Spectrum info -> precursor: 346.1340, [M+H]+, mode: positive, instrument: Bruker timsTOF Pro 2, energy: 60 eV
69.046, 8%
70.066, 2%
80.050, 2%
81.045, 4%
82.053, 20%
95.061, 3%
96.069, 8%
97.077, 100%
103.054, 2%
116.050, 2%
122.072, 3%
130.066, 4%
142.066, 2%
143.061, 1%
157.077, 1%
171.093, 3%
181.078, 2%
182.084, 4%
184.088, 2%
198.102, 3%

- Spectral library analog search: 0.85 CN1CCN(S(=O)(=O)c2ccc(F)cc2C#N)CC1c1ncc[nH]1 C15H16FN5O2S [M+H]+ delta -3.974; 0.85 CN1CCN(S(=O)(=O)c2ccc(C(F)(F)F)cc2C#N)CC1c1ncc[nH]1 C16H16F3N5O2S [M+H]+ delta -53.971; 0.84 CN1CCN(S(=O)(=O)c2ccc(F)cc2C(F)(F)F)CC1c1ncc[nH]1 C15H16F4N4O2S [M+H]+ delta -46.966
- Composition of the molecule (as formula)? C16H19N5O2S
- SMILES: Cc1cccc(S(=O)(=O)N2CCN(C)C(c3ncc[nH]3)C2)c1C#N
